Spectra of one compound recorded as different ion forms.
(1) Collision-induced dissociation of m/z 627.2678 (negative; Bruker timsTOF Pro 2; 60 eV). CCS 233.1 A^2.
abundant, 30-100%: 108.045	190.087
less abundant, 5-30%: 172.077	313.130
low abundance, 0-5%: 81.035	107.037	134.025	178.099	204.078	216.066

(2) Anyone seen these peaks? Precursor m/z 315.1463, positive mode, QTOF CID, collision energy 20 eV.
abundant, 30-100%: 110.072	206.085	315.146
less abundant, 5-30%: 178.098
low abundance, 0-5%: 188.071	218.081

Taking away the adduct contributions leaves 314.1375 from 627.2678 as [2M-H]-; 314.1390 from 315.1463 as [M+H]+.
{"formula": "C16H18N4O3", "fragments": "from the [M+H]+ precursor, 188.071 C11H10NO2+, 178.098 C9H12N3O+, 110.072 C5H8N3+", "smiles": "Cn1cc(N2CC(C(=O)Nc3ccccc3O)CCC2=O)cn1", "name": "N-(2-hydroxyphenyl)-1-(1-methyl-1H-pyrazol-4-yl)-6-oxopiperidine-3-carboxamide"}
